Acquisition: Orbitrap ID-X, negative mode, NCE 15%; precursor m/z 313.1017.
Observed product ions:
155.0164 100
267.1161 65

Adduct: [M-H]-
Neutral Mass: 314.1089
Formula: C17H18N2O2S
